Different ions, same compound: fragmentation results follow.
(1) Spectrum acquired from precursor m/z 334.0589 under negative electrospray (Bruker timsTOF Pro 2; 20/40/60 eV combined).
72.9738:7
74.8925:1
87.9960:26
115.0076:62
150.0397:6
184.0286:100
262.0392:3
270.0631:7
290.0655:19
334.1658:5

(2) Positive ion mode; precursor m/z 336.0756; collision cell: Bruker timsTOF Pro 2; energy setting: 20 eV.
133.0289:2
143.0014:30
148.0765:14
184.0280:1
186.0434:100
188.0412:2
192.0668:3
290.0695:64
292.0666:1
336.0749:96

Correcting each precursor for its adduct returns 335.0662 from 334.0589 as [M-H]-; 335.0683 from 336.0756 as [M+H]+.
Which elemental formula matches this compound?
C15H14ClN3O4
Give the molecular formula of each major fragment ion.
from the [M+H]+ precursor, 290.0695 C14H13ClN3O2+; 192.0668 C10H10NO3+; 186.0434 C7H9ClN3O+; 148.0765 C9H10NO+; 143.0014 C5H4ClN2O+
Inferred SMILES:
Cn1ncc(Cl)c1C(=O)N1CCOc2ccccc2C1C(=O)O
